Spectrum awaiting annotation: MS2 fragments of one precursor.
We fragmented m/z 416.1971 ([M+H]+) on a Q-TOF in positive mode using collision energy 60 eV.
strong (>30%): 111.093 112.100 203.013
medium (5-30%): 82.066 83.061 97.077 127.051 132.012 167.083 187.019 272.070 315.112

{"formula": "C17H29N5O5S", "rdbe": "6", "smiles": "Cn1cc(S(=O)(=O)N2CCCN(CC(=O)NC(C)(C)C)CC2)c(=O)n(C)c1=O"}
